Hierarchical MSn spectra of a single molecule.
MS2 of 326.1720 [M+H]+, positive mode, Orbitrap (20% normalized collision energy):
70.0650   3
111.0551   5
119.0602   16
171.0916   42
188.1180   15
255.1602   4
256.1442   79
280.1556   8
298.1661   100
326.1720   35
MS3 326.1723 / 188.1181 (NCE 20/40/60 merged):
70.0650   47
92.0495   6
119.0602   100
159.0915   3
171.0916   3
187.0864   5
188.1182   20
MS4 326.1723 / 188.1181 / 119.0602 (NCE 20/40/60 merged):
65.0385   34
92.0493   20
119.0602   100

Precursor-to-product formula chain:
C16H20N7O+, minus C5H6N4O gives C11H14N3+, minus C4H7N gives C7H7N2+
Formula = C16H19N7O
Smiles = C1(c2nc3ccccc3[nH]2)CCCN1C(=O)CCCn1cnnn1
